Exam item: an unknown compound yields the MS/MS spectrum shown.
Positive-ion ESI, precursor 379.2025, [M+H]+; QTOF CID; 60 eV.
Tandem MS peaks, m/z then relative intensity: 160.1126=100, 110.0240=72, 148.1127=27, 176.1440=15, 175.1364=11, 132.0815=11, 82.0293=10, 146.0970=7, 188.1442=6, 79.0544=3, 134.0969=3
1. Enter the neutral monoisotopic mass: 378.1943
2. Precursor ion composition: C23H27N2O3+
3. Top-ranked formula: C23H26N2O3
4. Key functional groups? amide; imide; benzene ring
5. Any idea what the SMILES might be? CC(C)c1ccc2c(c1)CCCN2C(=O)CN1C(=O)C2C3C=CC(C3)C2C1=O
